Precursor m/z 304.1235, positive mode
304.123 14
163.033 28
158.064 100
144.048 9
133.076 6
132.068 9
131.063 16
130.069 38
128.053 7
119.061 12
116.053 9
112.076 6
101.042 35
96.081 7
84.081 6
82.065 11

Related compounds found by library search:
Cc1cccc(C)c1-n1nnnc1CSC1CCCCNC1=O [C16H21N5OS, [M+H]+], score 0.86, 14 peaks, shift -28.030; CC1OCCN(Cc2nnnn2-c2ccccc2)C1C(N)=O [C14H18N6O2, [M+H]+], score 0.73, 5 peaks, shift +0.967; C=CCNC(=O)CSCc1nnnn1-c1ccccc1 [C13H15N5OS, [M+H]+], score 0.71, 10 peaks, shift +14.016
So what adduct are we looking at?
[M+H]+
Which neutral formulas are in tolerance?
C12H22N3O2PS (-2.7 ppm), C14H17N5OS (+2.8 ppm), C10H22FNO6S (+3.4 ppm), C8H20Cl2FN7 (+6.9 ppm), C11H23F2NO2S2 (+7.9 ppm); 34 CHNOPSFCl formulas within 10 ppm
Proposed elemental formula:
C14H17N5OS
Give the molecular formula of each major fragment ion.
158.064 C7H12NOS+; 130.069 C6H12NS+; 116.053 C5H10NS+; 101.042 C5H9S+; 82.065 C5H8N+
Which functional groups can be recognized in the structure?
lactam; thioether; benzene ring
Structure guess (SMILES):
O=C1NCCCCC1SCc1nnnn1-c1ccccc1
Instrument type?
Bruker timsTOF Pro 2
Collision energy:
stepped 20/40/60 eV
CCS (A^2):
168.5
